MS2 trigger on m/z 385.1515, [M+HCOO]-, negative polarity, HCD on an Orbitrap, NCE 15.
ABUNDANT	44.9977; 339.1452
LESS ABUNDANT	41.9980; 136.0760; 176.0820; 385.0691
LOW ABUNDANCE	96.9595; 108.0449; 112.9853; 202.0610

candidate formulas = C18H20N4O3 (-0.7 ppm), C10H24N6O5S (+1.2 ppm), C13H21ClN8O (+1.8 ppm), C15H26F2O4S (+3.9 ppm), C18H23ClF2N2 (+4.5 ppm); 25 CHNOPSFCl formulas within 5 ppm
formula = C18H20N4O3
neutral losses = CH2O2 (formic acid from the adduct) to 339.1452
smiles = n1ccc(-c2ccc(CNC(=O)Nc3ccccc3OCC)o2)n1C
